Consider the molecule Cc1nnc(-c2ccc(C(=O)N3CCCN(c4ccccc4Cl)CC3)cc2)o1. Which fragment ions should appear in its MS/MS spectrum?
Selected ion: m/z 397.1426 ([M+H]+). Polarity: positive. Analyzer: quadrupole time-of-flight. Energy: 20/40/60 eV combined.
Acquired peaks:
mz             Abundance [%]  Annotation
90.035         17             C6H4N+
118.030        10             C7H4NO+
159.056        11             C9H7N2O+
166.042        3              C9H9ClN+
187.051        100
209.085        2              C11H14ClN2+
244.109        22             C13H14N3O2+
270.124        2              C15H16N3O2+
354.101        7              C19H17ClN3O2+
397.143        52             C21H22ClN4O2+
CCS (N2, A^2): 196.9
